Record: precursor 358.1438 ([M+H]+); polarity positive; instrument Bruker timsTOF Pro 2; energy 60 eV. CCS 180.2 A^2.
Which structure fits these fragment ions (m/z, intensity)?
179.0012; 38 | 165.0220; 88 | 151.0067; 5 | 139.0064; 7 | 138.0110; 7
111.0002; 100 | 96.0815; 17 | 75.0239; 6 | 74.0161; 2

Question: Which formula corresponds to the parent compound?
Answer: C18H20ClN5O
Question: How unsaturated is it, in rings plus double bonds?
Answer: 11
Question: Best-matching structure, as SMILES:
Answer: Clc1cccc(-c2noc(CCN3CCC(n4ccnc4)CC3)n2)c1
